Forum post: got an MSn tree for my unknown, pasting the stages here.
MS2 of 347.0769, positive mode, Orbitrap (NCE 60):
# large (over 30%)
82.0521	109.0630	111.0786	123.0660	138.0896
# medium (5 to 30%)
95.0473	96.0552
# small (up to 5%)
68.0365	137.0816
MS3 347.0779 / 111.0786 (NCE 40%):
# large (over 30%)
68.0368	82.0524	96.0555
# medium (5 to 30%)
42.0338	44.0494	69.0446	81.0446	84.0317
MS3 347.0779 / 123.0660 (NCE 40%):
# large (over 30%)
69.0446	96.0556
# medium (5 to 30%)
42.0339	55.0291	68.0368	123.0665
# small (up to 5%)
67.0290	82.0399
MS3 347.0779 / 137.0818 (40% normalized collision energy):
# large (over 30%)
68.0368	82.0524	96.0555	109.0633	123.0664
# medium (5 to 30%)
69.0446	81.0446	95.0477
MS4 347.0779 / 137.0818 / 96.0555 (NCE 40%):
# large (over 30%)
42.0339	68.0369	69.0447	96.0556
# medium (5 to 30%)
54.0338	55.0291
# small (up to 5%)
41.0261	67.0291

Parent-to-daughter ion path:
C13H14F3N4O2S+, minus C8H7F3O2S gives C5H7N4+
C13H14F3N4O2S+, minus C7H5F3O2S gives C6H9N4+, minus C2H3N gives C4H6N3+
ADDUCT: [M+H]+
FORMULA: C13H13F3N4O2S
SMILES: CN(C)c1ncc(NS(=O)(=O)c2cccc(C(F)(F)F)c2)cn1
